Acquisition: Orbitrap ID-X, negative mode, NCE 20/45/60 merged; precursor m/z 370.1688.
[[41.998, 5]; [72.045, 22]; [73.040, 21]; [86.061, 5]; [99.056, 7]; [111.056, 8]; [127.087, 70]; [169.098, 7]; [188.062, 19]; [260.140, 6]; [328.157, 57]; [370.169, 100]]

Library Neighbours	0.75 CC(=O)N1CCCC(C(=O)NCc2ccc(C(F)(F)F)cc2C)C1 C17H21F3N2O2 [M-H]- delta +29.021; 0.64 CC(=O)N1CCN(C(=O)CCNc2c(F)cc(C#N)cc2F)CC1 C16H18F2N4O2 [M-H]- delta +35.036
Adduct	[M-H]-
Formula	C19H22FN5O2
Fragments	328.157 C17H19FN5O-; 127.087 C6H11N2O-; 72.045 C3H6NO-
Smiles	CC(=O)NCC(=O)NC1CCN(c2ccc(-c3cccc(F)c3)nn2)CC1
